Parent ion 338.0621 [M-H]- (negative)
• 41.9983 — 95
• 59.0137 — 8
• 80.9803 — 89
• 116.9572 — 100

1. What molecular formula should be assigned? C16H18ClNO3S
2. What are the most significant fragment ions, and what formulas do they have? 116.9572 C4H2ClS-, 80.9803 C4HS-, 41.9983 CNO-
3. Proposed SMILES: Cc1ccc(C(CNC(=O)c2ccc(Cl)s2)OCCO)cc1
4. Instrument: Orbitrap ID-X
5. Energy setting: NCE 60
